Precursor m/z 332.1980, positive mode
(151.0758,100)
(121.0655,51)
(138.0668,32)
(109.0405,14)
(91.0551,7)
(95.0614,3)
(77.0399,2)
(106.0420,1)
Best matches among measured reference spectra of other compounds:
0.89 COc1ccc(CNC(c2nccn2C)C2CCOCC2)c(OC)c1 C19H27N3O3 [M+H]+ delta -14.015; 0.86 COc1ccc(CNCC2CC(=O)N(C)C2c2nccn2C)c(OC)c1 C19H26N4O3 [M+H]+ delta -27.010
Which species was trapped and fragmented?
[M+H]+
Mass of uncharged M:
331.1896
Elemental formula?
C18H25N3O3
Structure, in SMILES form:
COc1ccc(CN(C(=O)c2ccnn2C)C(C)(C)C)c(OC)c1
MS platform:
Bruker timsTOF Pro 2
Which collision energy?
40 eV
Collision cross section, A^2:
180.3
